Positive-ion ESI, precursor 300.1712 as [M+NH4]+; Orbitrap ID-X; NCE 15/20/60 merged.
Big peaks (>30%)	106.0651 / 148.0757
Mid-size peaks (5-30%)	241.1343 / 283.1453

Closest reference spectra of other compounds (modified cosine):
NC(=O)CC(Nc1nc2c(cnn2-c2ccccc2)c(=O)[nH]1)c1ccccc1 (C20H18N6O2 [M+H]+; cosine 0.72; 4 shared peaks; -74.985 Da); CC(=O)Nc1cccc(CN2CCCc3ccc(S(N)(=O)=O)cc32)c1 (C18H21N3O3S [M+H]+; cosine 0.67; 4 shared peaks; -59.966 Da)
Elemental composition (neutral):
C17H18N2O2
Main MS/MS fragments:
283.1453 C17H19N2O2+; 241.1343 C15H17N2O+; 148.0757 C9H10NO+; 106.0651 C7H8N+
Name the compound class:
Diphenylmethanes
2D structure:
CC(=O)Nc1ccc(Cc2ccc(NC(C)=O)cc2)cc1
Substance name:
4',4''-Methylenebis(acetanilide)
